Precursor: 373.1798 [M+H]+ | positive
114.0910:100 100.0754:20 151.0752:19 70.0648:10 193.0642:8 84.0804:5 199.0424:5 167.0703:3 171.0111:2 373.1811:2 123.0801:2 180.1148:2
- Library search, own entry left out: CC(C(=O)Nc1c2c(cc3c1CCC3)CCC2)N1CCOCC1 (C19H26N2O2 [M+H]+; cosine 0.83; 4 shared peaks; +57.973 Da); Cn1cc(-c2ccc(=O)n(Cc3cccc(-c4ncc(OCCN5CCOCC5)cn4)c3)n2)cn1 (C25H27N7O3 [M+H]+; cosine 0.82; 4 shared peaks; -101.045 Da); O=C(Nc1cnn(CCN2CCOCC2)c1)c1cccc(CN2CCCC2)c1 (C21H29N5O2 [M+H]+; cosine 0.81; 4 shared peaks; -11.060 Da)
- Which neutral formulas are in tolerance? C17H25F5O3 (+0.4 ppm), C14H29FN2O6S (-1.4 ppm), C17H28N2O5S (+1.7 ppm), C12H29ClN6O3S (+4.0 ppm), C14H26F2N2O7 (+4.6 ppm); 38 CHNOPSFCl formulas within 5 ppm
- What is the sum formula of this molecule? C17H28N2O5S
- The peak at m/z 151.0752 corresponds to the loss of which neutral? C8H18N2O3S
- Peaks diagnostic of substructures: 100.0754 = methylene-morpholinium
- Putative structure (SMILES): C1CN(CCNS(=O)(=O)c2cc(OCC)c(C)cc2OCC)CCO1
- Which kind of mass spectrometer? Orbitrap ID-X
- Which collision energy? NCE 45
